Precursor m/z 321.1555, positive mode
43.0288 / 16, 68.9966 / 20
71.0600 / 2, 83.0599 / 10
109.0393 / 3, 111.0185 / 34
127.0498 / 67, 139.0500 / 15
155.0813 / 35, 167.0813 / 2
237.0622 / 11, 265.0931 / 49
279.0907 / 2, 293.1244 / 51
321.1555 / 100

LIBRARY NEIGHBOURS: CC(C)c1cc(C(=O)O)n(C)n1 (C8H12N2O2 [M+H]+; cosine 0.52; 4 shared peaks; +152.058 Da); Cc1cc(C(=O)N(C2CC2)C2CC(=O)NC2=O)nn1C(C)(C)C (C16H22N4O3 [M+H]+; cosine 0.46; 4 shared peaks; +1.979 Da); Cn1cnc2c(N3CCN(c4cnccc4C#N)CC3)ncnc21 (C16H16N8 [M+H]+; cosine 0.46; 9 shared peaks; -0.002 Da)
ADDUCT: [M+H]+
NEUTRAL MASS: 320.1485
FORMULA: C15H20N4O4
NEUTRAL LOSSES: C2H4 (ethylene) to 293.1244
SMILES: CCOC(=O)c1cnn(-c2nc(OCC)cc(OCC)n2)c1C
NAME: ethyl 1-(4,6-diethoxy-2-pyrimidinyl)-5-methyl-1H-pyrazole-4-carboxylate
INSTRUMENT: Orbitrap ID-X
COLLISION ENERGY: merged NCE 20/30/60
